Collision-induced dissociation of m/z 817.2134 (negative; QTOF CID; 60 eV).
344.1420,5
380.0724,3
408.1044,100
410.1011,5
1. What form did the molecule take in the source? [2M-H]-
2. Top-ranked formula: C21H19N3O4S
